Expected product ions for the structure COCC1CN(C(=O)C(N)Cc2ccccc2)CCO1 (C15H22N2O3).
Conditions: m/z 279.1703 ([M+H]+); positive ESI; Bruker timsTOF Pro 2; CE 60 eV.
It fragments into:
120.082;61 "C8H10N+" / 119.074;4 "C8H9N+" / 103.055;100 "C8H7+" / 102.048;3 "C8H6+" / 100.076;3 "C5H10NO+" / 93.071;11 "C7H9+" / 91.055;18 "C7H7+" / 77.040;33 "C6H5+"
Ion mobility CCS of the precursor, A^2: 167.8
